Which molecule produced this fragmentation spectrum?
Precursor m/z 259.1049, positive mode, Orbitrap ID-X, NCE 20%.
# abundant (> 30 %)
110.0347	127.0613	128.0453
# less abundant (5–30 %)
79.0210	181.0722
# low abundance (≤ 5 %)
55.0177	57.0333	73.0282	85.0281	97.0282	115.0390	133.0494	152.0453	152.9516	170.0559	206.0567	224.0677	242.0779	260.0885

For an [M+H]+ ion, the uncharged species has mass 259.1049 - 1.0073 = 258.0976 Da.
Considering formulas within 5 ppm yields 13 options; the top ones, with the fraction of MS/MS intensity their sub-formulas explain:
C10H10N8O -0.5 ppm, 57%
C12H13F3N2O -1.4 ppm, 70%
C5H10F4N8 +4.5 ppm, 40%
C9H14N4O5 +4.7 ppm, 94%
C7H11FN8O2 -4.9 ppm, 90%
Second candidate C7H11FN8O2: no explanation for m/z 133.0494. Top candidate C9H14N4O5: C5H9O4+.
Selected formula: C9H14N4O5 (error +4.7 ppm, RDBE 5).
Product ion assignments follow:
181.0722 C7H9N4O2+, loss of C2H6O3
133.0494 C5H9O4+, loss of C4H6N4O
127.0613 C4H7N4O+, loss of an anhydropentose (C5H8O4)
110.0347 C4H4N3O+, loss of C5H11NO4
Which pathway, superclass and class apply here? Carbohydrates; Nucleosides
The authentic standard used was Acadesine, C9H14N4O5, SMILES NC(=O)c1ncn(C2OC(CO)C(O)C2O)c1N.
